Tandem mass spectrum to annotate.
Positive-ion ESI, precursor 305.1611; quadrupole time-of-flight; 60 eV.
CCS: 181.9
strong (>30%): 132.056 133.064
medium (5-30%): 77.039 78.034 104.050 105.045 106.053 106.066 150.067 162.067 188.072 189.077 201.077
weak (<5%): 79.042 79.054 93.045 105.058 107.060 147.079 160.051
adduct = [M+H]+
neutral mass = 304.1535
precursor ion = C15H21N4O3+
formula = C15H20N4O3
smiles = c1nc2n[nH]c(C)c2cc1C(=O)NC(CC(C)C)C(=O)OC
